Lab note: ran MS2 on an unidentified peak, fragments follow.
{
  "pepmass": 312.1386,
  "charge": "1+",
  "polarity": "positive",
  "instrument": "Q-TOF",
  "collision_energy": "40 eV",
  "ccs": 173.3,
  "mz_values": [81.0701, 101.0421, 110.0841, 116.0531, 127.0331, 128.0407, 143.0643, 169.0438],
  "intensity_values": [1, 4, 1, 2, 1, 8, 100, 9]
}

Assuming [M+H]+, what neutral mass results? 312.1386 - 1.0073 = 311.1313 Da.
Considering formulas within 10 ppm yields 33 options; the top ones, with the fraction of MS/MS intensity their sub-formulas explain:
C14H21N3O3S +3.1 ppm, 100%
C12H23F2N3S2 +3.8 ppm, 93%
C12H18FN7S -4.9 ppm, 93%
C8H22N7O2PS +6.4 ppm, 100%
C9H19F2N7OS -8.6 ppm, 100%
Rather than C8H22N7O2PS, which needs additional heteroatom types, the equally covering C14H21N3O3S is selected (+3.1 ppm, RDBE 6).
Product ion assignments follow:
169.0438 C7H9N2OS+, loss of C7H13NO2
143.0643 C6H11N2S+, loss of C8H11NO3
128.0407 C5H8N2S+, loss of C9H14NO3
Cleavage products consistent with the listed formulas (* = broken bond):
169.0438 *C(=O)Nc1nc(CC)c(C)s1
143.0643 *Nc1nc(CC)c(C)s1
These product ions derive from C1CC(NC(=O)Nc2nc(CC)c(C)s2)CCC1C(=O)O, molecular formula C14H21N3O3S.
